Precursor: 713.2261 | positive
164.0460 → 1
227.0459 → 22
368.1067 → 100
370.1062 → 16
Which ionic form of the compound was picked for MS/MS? [2M+Na]+
Exact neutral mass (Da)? 345.1181
What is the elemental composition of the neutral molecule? C14H23N3O3S2
What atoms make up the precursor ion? C28H46N6NaO6S4+
Peak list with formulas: 227.0459 C7H12N2NaO3S+
Which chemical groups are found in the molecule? sulfonamide, urea, piperidine, thiophene
Which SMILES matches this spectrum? Cc1ccc(CN(C)C(=O)NC2CCN(S(C)(=O)=O)CC2)s1
Which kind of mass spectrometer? Bruker timsTOF Pro 2
Energy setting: 60 eV
CCS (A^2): 250.8
